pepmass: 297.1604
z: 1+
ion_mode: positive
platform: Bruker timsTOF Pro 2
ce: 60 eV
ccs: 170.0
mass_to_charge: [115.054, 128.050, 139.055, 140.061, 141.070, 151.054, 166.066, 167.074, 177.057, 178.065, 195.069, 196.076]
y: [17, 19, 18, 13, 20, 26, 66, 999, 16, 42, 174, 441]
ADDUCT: [M+H]+
FORMULA: C18H20N2O2
SMILES: O=C(NCC1CCCO1)c1ccccc1Nc1ccccc1
